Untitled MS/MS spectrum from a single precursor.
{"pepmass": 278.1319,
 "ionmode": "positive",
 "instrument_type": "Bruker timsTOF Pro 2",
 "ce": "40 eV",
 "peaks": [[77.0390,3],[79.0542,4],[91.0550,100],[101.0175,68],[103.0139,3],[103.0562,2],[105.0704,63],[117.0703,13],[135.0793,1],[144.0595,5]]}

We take [M+H]+, so the intact neutral weighs 278.1319 - 1.0073 = 277.1246 Da.
19 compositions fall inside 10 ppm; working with C14H19N3OS (-0.9 ppm; RDBE 7).
Explaining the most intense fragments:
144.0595 C5H10N3S+, loss of C9H10O
117.0703 C9H9+, loss of C5H11N3OS
105.0704 C8H9+, loss of C6H11N3OS
101.0175 C3H5N2S+, loss of C11H15NO
91.0550 C7H7+, loss of C7H13N3OS; benzyl/tropylium
79.0542 C6H7+, loss of C8H13N3OS
Structural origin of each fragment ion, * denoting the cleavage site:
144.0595 *N(C)Cc1nnc(C)s1
117.0703 *CCC(*)c1ccccc1
105.0704 *CC(*)c1ccccc1
101.0175 *c1nnc(C)s1
Answer: 3-{methyl[(5-methyl-1,3,4-thiadiazol-2-yl)methyl]amino}-3-phenylpropan-1-ol; C14H19N3OS; C(O)CC(c1ccccc1)N(C)Cc1nnc(C)s1
